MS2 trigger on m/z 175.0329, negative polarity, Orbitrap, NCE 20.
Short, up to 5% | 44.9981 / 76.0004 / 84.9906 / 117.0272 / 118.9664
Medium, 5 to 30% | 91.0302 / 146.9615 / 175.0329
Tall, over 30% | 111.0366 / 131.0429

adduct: [M-H]-
formula: C6H6F2N2O2
smiles: O=C(O)Cn1ccc(C(F)F)n1
